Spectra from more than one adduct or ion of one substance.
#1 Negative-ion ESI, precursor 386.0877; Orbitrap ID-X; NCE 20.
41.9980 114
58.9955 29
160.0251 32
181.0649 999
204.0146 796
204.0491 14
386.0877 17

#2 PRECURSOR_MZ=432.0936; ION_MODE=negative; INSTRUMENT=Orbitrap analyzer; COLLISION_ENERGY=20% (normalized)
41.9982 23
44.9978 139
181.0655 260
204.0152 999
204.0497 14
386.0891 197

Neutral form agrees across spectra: 387.0950 from 386.0877 as [M-H]-, 387.0954 from 432.0936 as [M+HCOO]-.
Give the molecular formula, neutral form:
C20H21NO3S2
Interpreted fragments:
from the [M+HCOO]- precursor, 386.0891 C20H20NO3S2-, 204.0152 C7H10NO2S2-, 181.0655 C13H9O-
Structure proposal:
O=C(NCC1(O)CSCCSC1)C1c2ccccc2Oc2ccccc21
